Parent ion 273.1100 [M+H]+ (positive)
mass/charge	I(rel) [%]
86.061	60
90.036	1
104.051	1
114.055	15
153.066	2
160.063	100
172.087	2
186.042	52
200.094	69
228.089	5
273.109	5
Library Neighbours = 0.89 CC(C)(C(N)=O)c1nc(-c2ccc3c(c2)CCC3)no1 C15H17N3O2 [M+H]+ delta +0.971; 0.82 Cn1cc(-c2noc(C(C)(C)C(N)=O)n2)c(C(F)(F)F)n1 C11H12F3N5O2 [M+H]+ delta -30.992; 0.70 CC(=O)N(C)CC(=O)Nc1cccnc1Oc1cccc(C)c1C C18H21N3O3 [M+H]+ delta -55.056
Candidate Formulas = C12H12N6O2 (+2.0 ppm), C10H17N4O3P (-4.1 ppm), C20H13F (+9.5 ppm); 29 CHNOPSFCl formulas within 10 ppm
Formula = C12H12N6O2
Fragments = 228.089 C11H10N5O+; 200.094 C10H10N5+; 186.042 C8H4N5O+; 160.063 C7H6N5+; 86.061 C4H8NO+
Groups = amide; benzene ring
Smiles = CC(C)(C(N)=O)c1nc(-c2ccc3[nH]nnc3c2)no1
Instrument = Bruker timsTOF Pro 2
Collision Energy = 20 eV
Ccs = 223.3
